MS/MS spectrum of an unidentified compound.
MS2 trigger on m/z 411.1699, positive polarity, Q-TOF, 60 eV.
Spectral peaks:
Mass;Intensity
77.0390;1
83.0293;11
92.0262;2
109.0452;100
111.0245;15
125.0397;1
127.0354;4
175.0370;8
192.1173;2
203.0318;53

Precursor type [M+H]+; M(neutral) = 411.1699 - 1.0073 = 410.1626 Da.
Elemental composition C21H22F4N2O2 (+2.2 ppm, RDBE 10), picked from 148 formulas within 10 ppm.
Working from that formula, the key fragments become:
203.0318 C9H6F3O2+, loss of C12H17FN2
175.0370 C8H6F3O+, loss of C13H17FN2O
127.0354 C7H5F2+, loss of C14H18F2N2O2
109.0452 C7H6F+, loss of C14H17F3N2O2; fluorobenzyl
Matched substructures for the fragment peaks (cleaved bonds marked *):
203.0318 *C(=O)c1ccc(OCC(F)(F)F)cc1
175.0370 *c1ccc(OCC(F)(F)F)cc1
109.0452 *Cc1ccccc1F
Thus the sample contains N-{1-[(2-fluorophenyl)methyl]piperidin-4-yl}-4-(2,2,2-trifluoroethoxy)benzamide (C21H22F4N2O2), drawn as O=C(NC1CCN(Cc2ccccc2F)CC1)c1ccc(OCC(F)(F)F)cc1.
